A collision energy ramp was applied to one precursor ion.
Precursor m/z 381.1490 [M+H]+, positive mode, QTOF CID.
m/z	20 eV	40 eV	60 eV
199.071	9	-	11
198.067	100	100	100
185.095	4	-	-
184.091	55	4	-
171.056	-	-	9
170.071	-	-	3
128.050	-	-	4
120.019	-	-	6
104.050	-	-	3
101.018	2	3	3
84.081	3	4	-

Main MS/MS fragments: 198.067 C11H8N3O+; 184.091 C8H14N3S+. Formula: C19H20N6OS. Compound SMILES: O=C(Nc1cnc(-c2ccccc2)nc1)N1CCC(Nc2nccs2)CC1.
